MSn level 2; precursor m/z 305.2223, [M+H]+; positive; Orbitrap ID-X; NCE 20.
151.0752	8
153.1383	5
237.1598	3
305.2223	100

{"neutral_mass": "304.2151", "formula": "C18H28N2O2", "smiles": "COc1cc(CN2CCN(C3CCCC3)CC2)cc(OC)c1"}
